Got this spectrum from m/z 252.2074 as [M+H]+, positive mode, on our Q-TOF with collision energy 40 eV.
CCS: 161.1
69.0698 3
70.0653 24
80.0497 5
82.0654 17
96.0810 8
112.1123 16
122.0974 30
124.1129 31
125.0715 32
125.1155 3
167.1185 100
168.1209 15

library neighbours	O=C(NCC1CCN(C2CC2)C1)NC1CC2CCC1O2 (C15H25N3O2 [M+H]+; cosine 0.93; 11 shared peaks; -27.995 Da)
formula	C14H25N3O
precursor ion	C14H26N3O+
smiles	O=C(NCC1CCN(C2CC2)C1)NC1CCCC1
